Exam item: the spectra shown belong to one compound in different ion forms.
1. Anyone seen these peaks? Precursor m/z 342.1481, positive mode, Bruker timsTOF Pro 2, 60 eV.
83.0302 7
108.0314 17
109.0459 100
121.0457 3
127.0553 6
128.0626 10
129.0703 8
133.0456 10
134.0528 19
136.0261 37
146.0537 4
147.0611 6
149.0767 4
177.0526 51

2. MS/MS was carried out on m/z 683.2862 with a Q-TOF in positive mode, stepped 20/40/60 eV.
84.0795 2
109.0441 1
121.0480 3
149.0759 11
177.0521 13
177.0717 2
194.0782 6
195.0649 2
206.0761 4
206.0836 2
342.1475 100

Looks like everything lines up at 341.1408 from 342.1481 as [M+H]+; 341.1395 from 683.2862 as [2M+H]+ neutral.
{"formula": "C16H16FN7O", "fragments": "from the [M+H]+ precursor, 177.0526 C6H5N6O+; 134.0528 C9H7F+; 133.0456 C9H6F+; 129.0703 C10H9+; 109.0459 C7H6F+", "smiles": "Cc1nc(C(=O)N2CCCC2c2cccc(F)c2)nn1-c1nnc[nH]1"}
